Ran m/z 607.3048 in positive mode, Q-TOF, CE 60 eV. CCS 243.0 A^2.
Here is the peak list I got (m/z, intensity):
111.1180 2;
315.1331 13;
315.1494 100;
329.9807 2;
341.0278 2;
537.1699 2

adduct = [2M+Na]+
formula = C19H20N2O
groups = amide, benzene ring, indole
smiles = CC(C)C(NC(=O)c1c[nH]c2ccccc12)c1ccccc1
name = N-(2-methyl-1-phenylpropyl)-1H-indole-3-carboxamide
